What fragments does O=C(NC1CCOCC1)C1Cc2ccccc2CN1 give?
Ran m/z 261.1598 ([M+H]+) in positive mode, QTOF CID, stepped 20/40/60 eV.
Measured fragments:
- dominant, >30%: 130.066 [C9H8N+]; 132.082 [C9H10N+]
- intermediate, 5-30%: 115.055 [C9H7+]; 117.058 [C8H7N+]; 261.160 [C15H21N2O2+]
- minor, <5%: 77.039 [C6H5+]; 103.055 [C8H7+]; 105.071 [C8H9+]
Ion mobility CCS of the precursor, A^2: 166.2
